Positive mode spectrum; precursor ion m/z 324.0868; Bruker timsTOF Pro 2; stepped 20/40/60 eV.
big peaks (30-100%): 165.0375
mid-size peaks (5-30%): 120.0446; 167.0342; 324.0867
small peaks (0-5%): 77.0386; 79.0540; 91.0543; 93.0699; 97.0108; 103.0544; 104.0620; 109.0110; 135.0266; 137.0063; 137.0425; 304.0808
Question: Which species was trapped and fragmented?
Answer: [M+H]+
Question: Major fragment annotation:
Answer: 304.0808 C16H15FNO2S+, 137.0425 C8H9S+, 120.0446 C7H6NO+, 97.0108 C5H5S+
Question: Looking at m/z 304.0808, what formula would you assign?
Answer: C16H15FNO2S+
Question: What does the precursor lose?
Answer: FH (hydrogen fluoride) to 304.0808
Question: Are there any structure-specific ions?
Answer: 77.0386 = phenyl
Question: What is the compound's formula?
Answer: C16H15F2NO2S
Question: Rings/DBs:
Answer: 9
Question: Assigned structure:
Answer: O=C(Nc1ccccc1OC(F)F)c1cc2c(s1)CCCC2
